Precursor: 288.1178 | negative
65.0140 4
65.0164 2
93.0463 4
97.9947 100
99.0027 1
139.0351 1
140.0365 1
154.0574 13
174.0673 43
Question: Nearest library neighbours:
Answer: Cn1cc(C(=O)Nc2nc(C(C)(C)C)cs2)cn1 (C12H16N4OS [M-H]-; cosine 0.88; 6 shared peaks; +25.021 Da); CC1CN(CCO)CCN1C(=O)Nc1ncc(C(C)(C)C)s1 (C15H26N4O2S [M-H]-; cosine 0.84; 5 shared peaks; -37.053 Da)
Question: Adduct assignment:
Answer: [M-H]-
Question: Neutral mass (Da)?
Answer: 289.1249
Question: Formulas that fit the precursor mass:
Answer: C15H19N3OS (+0.7 ppm), C13H21FNO3P (+2.7 ppm), C20H16FN (-5.5 ppm), C15H16FN3O2 (+8.4 ppm); 25 CHNOPSFCl formulas within 10 ppm
Question: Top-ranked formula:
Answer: C15H19N3OS
Question: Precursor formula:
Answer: C15H18N3OS-
Question: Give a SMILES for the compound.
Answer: CC(C)(C)c1csc(NC(=O)CCc2cccnc2)n1
Question: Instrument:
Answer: Bruker timsTOF Pro 2
Question: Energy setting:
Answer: 60 eV
Question: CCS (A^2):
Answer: 176.1
